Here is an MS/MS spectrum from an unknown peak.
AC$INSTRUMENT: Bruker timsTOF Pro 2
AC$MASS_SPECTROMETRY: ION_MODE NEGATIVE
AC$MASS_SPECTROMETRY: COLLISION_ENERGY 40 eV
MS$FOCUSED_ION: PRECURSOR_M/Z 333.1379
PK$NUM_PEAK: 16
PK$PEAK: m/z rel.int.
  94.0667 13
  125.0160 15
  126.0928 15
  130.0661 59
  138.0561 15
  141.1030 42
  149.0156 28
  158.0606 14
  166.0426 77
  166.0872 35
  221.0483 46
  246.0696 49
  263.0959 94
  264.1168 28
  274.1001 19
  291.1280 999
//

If [M-H]- is correct, the neutral compound is 333.1379 + 1.0073 = 334.1452 Da.
Candidate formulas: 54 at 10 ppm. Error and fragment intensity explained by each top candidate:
C18H23ClN2O2 +1.1 ppm, 100%
C12H18N10S +4.5 ppm, 100%
C19H18N4O2 +6.6 ppm, 100%
Coverage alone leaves C18H23ClN2O2 and C12H18N10S tied. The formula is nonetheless C18H23ClN2O2 (+1.1 ppm, RDBE 8).
Identify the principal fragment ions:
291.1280 C16H20ClN2O-, loss of ketene (C2H2O)
263.0959 C14H16ClN2O-, loss of C4H6O
246.0696 C14H13ClNO-, loss of C4H9NO
166.0426 C9H9ClN-, loss of C9H13NO2
130.0661 C9H8N-, loss of C9H14ClNO2
This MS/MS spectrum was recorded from CC(=O)NC(CC1CCC1)C(=O)NC1CC1c1cccc(Cl)c1, which has the formula C18H23ClN2O2.
